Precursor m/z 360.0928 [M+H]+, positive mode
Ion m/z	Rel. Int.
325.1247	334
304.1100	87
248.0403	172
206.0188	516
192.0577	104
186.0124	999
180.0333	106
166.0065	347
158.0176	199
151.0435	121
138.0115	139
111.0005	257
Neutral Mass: 359.0848
Formula: C15H16ClF2N3O3
Fragments: 325.1247 C15H17F2N3O3+; 304.1100 C15H15FN3O3+; 248.0403 C9H9ClF2N3O+; 206.0188 C8H7ClF2NO+
Smiles: c1(NCc2noc(C3CCOCC3)n2)ccc(Cl)cc1OC(F)F
Instrument: Bruker timsTOF Pro 2
Collision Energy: stepped 20/40/60 eV
Ccs: 183.6
